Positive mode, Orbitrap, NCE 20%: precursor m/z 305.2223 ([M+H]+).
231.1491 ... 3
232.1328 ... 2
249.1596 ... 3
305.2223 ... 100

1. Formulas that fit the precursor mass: C18H28N2O2 (-0.2 ppm), C13H29ClN6 (+2.6 ppm), C15H29FN2O3 (-3.9 ppm); 5 CHNOPSFCl formulas within 5 ppm
2. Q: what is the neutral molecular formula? C18H28N2O2
3. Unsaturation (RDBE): 6
4. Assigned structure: CC(C)(C)NC(=O)C1CCN(CCCOc2ccccc2)C1
5. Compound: N-tert-butyl-1-(3-phenoxypropyl)pyrrolidine-3-carboxamide
